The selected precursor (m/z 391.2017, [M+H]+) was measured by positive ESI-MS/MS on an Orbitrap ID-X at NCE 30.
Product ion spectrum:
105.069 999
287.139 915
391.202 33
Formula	C24H26N2O3
Smiles	Cc1ccc(COc2cn(CC(=O)NCCc3ccccc3)c(C)cc2=O)cc1
